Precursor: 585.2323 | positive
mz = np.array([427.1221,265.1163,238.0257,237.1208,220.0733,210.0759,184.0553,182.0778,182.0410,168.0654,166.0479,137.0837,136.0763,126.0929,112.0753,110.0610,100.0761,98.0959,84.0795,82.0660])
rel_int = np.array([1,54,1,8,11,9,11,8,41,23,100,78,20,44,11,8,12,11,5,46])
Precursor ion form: [2M+H]+. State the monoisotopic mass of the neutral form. 292.1136. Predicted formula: C14H14F2N4O. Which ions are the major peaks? 112.0753 C6H10NO+; 100.0761 C5H10NO+; 84.0795 C5H10N+; 82.0660 C5H8N+. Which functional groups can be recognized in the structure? lactam; benzene ring; aryl fluoride. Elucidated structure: O=C1CCCCN1Cc1cn(-c2cccc(F)c2F)nn1. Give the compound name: 1-{[1-(2,3-difluorophenyl)-1H-1,2,3-triazol-4-yl]methyl}piperidin-2-one. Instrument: Bruker timsTOF Pro 2. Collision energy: 60 eV. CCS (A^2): 225.8.
